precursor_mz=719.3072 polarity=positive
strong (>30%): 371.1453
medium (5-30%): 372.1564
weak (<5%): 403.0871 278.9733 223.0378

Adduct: [2M+Na]+
Neutral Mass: 348.1586
Formula: C20H20N4O2
Instrument: Bruker timsTOF Pro 2
Collision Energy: stepped 20/40/60 eV
